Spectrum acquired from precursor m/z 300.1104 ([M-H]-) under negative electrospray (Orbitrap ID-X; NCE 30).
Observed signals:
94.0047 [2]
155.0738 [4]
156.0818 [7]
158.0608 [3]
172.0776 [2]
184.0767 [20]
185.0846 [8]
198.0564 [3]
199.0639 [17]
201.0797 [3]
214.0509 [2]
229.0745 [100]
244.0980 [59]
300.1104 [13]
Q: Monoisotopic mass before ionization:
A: 301.1175
Q: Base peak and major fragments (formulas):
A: 199.0639 C12H9NO2-; 185.0846 C12H11NO-; 184.0767 C12H10NO-; 156.0818 C11H10N-; 155.0738 C11H9N-
Q: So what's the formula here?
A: C14H15N5O3
Q: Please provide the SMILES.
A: COC(=O)C1=C(C)Nc2nnnn2C1c1cccc(OC)c1
